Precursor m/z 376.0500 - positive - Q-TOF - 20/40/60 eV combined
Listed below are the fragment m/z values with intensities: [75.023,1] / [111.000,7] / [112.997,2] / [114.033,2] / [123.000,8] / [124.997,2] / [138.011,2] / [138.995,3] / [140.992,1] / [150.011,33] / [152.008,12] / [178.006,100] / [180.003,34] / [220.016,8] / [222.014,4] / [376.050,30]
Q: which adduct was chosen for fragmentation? [M+H]+. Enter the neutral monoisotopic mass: 375.0422. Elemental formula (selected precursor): C17H12ClFN3O4+. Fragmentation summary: 220.016 C11H7ClNO2+; 111.000 C6H4Cl+. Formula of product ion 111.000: C6H4Cl+. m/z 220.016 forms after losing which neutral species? C6H5FN2O2. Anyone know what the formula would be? C17H11ClFN3O4. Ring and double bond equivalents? 13. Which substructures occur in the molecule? amide; nitro; benzene ring; aryl fluoride; aryl chloride. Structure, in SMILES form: Cc1onc(-c2ccccc2Cl)c1C(=O)Nc1cc([N+](=O)[O-])ccc1F.
